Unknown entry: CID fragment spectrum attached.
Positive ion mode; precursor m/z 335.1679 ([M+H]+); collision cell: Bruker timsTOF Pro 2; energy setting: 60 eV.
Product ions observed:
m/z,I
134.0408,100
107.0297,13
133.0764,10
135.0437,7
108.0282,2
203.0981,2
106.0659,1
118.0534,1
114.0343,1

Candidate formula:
C20H19FN4
Can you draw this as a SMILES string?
Cc1ccc2[nH]c(C3CCCN3Cc3cccc(C#N)c3F)nc2c1
